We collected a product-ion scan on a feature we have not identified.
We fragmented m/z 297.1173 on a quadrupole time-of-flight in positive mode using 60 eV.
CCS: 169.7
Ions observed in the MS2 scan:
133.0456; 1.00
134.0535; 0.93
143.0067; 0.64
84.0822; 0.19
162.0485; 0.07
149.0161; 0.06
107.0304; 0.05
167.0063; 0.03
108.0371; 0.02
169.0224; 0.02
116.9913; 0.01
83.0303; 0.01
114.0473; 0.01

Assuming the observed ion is [M+H]+, M is 297.1173 - 1.0073 = 296.1100 Da.
Elemental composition C15H18ClFN2O (+2.9 ppm, RDBE 7), picked from 34 formulas within 10 ppm.
Main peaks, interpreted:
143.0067 C7H5ClF+, loss of C8H14N2O
134.0535 C9H7F+, loss of C6H12ClN2O
133.0456 C9H6F+, loss of C6H13ClN2O
107.0304 C7H4F+, loss of C8H15ClN2O
84.0822 C5H10N+, loss of C10H9ClFNO; tetrahydropyridinium (piperidine type)
Pretty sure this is C1CC(N)CN(C(=O)C2CC2c2c(F)cccc2Cl)C1 - formula checks out as C15H18ClFN2O.
